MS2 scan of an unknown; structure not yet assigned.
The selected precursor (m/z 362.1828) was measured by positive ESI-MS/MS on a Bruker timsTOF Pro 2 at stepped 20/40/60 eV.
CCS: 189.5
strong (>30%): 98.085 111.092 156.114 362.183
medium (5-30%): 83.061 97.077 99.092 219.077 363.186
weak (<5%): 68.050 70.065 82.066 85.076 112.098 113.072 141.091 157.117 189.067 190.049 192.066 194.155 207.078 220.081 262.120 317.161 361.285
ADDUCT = [M+H]+
NEUTRAL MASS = 361.1750
PRECURSOR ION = C17H24N5O4+
FRAGMENTS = 317.161 C16H21N4O3+; 219.077 C11H11N2O3+; 189.067 C10H9N2O2+; 156.114 C7H14N3O+; 111.092 C6H11N2+; 98.085 C5H10N2+; 97.077 C5H9N2+; 83.061 C4H7N2+
NEUTRAL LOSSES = CH3NO (formamide (or NH3 + CO)) to 317.161
FORMULA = C17H23N5O4
RDBE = 9
GROUPS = amide; methoxy; tertiary amine; benzene ring; piperazine; pyrimidine
SMILES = COc1cc2nc(CN3CCN(CC(N)=O)CC3)[nH]c(=O)c2cc1OC
